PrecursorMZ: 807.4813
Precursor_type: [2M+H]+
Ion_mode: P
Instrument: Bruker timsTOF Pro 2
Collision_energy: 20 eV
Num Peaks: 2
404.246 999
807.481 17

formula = C24H29N5O
precursor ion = C48H59N10O2+
